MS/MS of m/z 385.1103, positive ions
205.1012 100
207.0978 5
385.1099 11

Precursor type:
[M+H]+
What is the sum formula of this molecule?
C16H21ClN4O3S
Enter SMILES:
CS(=O)(=O)NCC1CCCCN1Cc1nc(-c2cccc(Cl)c2)no1
Which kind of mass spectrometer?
Bruker timsTOF Pro 2
CE:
20 eV
CCS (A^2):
190.5
